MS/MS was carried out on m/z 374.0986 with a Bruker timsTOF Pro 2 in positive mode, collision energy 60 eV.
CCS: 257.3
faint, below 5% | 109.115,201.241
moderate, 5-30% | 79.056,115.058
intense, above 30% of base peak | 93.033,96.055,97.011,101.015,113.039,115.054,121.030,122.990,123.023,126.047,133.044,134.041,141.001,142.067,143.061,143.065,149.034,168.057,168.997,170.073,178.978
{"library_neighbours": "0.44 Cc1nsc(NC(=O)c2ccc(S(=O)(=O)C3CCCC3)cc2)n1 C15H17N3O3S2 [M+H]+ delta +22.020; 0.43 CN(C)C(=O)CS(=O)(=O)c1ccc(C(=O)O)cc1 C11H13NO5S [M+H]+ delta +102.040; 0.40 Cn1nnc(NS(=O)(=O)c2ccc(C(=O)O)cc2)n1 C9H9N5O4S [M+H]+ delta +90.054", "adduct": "[M+H]+", "formula": "C15H17F2N3O4S", "precursor_ion": "C15H18F2N3O4S+", "fragments": "141.001 C6H5O2S+; 134.041 C8H5FN+; 122.990 C6H3OS+; 93.033 C6H5O+", "smiles": "CC(C)Cn1cc(NS(=O)(=O)c2cccc(C(=O)O)c2)c(C(F)F)n1"}
